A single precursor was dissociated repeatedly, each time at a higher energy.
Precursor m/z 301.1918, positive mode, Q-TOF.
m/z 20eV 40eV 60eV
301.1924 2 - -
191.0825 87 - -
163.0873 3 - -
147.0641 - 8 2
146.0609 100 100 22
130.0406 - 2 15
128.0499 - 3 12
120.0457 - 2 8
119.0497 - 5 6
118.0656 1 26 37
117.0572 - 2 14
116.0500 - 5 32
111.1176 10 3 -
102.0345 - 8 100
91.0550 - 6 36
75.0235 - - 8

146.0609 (C9H8NO+) is most intense at low collision energy but is overtaken by 102.0345 (C7H4N+) at high collision energy.
What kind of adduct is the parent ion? [M+H]+. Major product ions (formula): 191.0825 C10H11N2O2+; 146.0609 C9H8NO+; 130.0406 C9H6O+; 128.0499 C9H6N+; 118.0656 C8H8N+; 116.0500 C8H6N+; 102.0345 C7H4N+; 91.0550 C7H7+. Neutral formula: C18H24N2O2. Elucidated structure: CC1CCC(C)(NC(=O)C(C)Oc2cccc(C#N)c2)CC1.
